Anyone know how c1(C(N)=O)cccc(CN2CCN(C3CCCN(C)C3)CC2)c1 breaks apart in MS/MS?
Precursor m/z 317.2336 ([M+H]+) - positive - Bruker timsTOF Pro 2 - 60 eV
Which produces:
68.049 ... 3 C4H6N+
70.065 ... 33 C4H8N+
82.065 ... 3 C5H8N+
83.073 ... 4 C5H9N+
84.081 ... 5 C5H10N+
96.081 ... 12 C6H10N+
98.097 ... 100 C6H12N+
Ion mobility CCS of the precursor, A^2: 171.6
